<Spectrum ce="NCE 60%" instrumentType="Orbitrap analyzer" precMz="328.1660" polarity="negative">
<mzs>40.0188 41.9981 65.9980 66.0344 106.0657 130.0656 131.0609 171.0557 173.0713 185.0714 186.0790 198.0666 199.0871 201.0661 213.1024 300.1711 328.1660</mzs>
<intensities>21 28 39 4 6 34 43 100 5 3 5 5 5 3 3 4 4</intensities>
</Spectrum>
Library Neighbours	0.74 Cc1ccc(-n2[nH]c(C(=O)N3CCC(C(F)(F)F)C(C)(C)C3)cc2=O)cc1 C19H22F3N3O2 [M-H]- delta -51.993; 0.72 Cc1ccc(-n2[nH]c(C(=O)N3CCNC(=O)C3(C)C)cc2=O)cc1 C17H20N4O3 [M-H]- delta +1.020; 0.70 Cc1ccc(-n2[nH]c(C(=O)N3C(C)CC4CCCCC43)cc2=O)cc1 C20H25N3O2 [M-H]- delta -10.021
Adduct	[M-H]-
Formula	C18H23N3O3
Smiles	CCC1(C)COCCN1C(=O)c1cc(=O)n(-c2ccc(C)cc2)[nH]1
Name	5-(3-ethyl-3-methylmorpholine-4-carbonyl)-2-(4-methylphenyl)-2,3-dihydro-1H-pyrazol-3-one
